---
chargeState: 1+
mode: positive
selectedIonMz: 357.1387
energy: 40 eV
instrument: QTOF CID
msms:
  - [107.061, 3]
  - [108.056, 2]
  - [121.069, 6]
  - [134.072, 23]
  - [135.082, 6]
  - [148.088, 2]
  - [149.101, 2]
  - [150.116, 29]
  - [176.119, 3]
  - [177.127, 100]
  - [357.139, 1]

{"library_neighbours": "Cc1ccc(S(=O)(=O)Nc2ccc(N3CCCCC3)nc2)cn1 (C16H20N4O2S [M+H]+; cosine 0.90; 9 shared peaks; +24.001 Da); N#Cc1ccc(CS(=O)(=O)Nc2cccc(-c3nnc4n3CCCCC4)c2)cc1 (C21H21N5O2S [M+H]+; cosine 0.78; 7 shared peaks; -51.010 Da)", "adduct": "[M+H]+", "candidate_formulas": "C14H23ClF2N2O4 (0.0 ppm), C18H20N4O2S (+2.0 ppm), C10H21F5N4O2S (+2.5 ppm); 83 CHNOPSFCl formulas within 10 ppm", "formula": "C18H20N4O2S", "smiles": "Cc1cc(C#N)ccc1S(=O)(=O)Nc1ccc(N2CCCCC2)nc1"}
